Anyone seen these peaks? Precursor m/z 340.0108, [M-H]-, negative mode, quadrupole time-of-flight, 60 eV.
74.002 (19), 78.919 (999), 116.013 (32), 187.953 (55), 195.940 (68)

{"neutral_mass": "341.0175", "formula": "C13H13BrFN3O2", "fragments": "195.940 C7H3BrNO-; 187.953 C6H4BrFN-; 116.013 C7H2NO-; 78.919 Br-", "smiles": "c1cc(Br)cc(NC(=O)C(=O)N(C)C(C)CC#N)c1F", "name": "N'-(5-bromo-2-fluorophenyl)-N-(1-cyanopropan-2-yl)-N-methylethanediamide"}
